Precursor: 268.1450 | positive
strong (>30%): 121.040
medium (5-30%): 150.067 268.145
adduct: [M+H]+
neutral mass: 267.1372
formula: C16H17N3O
smiles: CC1CN(C(=O)Nc2cccnc2)C1c1ccccc1
instrument: Bruker timsTOF Pro 2
collision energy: 20 eV
ccs: 166.3
